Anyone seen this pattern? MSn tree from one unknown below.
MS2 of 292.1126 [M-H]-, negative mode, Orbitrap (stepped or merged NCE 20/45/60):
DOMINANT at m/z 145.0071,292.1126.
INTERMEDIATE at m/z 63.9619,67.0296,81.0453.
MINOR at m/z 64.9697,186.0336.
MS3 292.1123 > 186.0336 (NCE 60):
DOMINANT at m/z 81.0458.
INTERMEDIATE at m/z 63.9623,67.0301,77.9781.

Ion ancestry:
C14H18N3O2S- -(C8H10)-> C6H8N3O2S-
Formula: C14H19N3O2S
Smiles: S(=O)(=O)(NC(C)c1cc(C)cc(C)c1)c1cn(C)cn1
